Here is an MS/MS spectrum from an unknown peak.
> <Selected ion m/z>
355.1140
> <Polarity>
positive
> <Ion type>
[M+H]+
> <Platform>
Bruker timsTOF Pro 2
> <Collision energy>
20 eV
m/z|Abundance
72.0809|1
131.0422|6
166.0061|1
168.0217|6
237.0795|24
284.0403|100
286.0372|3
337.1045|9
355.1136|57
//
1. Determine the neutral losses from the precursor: H2O (water) to 337.1045, C4H9N (pyrrolidine) to 284.0403
2. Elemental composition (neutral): C16H17ClF2N4O
3. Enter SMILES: O=C(c1cc(Cl)ccc1NCc1nccn1C(F)F)N1CCCC1
